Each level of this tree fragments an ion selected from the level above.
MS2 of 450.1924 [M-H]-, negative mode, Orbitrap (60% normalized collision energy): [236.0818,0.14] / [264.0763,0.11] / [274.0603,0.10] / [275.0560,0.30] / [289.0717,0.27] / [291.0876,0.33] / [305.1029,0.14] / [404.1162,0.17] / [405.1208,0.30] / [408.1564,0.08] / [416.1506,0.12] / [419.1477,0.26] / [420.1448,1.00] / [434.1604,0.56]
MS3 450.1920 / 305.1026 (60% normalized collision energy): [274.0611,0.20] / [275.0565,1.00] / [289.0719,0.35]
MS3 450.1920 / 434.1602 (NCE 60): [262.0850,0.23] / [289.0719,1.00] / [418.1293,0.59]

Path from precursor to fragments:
C27H24N5O2-, minus C10H11N gives C17H13N4O2-
C27H24N5O2-, minus CH4 gives C26H20N5O2-
formula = C27H25N5O2
smiles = COc1ccc2c(Nc3cc(NC(=O)c4cccc(C(C)(C)C#N)c4)ccc3C)ncnc2c1
